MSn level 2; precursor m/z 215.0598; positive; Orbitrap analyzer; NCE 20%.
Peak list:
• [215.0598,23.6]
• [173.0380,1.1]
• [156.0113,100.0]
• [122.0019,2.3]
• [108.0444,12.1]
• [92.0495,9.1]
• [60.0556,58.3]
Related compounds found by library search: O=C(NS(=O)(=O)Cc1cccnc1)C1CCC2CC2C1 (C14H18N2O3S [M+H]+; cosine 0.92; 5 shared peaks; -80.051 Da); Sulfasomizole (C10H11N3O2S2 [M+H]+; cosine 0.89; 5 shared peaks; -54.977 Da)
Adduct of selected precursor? [M+H]+
What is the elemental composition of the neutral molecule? C7H10N4O2S
Annotate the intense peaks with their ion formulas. 156.0113 C6H6NO2S+; 92.0495 C6H6N+; 60.0556 CH6N3+
Identify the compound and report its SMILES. NC(N)=NS(=O)(=O)c1ccc(N)cc1
Which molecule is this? sulfaguanidine
